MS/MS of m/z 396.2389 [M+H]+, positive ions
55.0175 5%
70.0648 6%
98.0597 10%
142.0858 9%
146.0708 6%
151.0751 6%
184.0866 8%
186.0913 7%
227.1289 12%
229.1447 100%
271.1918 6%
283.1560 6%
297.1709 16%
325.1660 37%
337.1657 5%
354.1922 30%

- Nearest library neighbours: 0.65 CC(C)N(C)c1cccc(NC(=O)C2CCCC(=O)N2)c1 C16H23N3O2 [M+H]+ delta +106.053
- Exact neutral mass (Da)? 395.2321
- Formula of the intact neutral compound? C22H29N5O2
- What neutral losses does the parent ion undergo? C3H6 (propene) to 354.1922
- Which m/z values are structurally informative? 70.0648 = pyrrolinium (proline/pyrrolidine immonium)
- Structure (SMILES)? CC(C)n1c(N2CC3CN(C(=O)C4CCC(=O)NC4)CC3C2)nc2ccccc21
- Which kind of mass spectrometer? Orbitrap ID-X
- Energy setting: NCE 60%
